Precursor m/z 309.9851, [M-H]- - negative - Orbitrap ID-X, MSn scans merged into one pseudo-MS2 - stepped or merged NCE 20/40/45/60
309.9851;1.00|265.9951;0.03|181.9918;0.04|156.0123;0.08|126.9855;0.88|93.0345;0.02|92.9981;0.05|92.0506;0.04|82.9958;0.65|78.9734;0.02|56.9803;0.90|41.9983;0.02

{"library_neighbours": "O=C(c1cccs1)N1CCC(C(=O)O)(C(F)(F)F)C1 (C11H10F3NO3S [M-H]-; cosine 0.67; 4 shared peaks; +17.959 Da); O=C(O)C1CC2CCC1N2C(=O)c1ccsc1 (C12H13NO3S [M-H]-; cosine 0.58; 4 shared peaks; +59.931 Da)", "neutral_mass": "310.9922", "candidate_formulas": "C12H9NO5S2 (+0.5 ppm), C15H6ClN3OS (+1.2 ppm), C5H10Cl2F2N5O2P (+2.1 ppm); 35 CHNOPSFCl formulas within 5 ppm", "formula": "C12H9NO5S2", "fragments": "181.9918 C7H4NO3S-; 156.0123 C6H6NO2S-; 126.9855 C5H3O2S-; 82.9958 C4H3S-", "rdbe": "9", "smiles": "O=C(O)c1ccc(C(=O)NS(=O)(=O)c2ccccc2)s1"}
